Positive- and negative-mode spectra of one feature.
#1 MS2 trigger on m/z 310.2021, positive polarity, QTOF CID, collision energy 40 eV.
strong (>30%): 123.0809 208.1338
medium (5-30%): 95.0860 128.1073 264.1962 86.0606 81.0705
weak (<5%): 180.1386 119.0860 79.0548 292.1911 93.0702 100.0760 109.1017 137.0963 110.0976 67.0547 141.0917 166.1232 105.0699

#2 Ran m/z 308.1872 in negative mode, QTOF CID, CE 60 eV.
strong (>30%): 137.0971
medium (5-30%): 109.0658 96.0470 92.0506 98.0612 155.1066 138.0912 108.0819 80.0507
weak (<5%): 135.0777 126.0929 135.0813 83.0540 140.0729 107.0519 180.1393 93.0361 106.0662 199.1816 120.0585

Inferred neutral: 309.1948 from 310.2021 as [M+H]+, 309.1945 from 308.1872 as [M-H]-
Formula	C17H27NO4
Fragments	from the [M-H]- precursor, 137.0971 C9H13O-, 109.0658 C7H9O-, 98.0612 C5H8NO-, 96.0470 C5H6NO-, 92.0506 C6H6N-
Smiles	O=C(O)CC1(CC(=O)N2CCOCC3(CC3)C2)CCCCC1
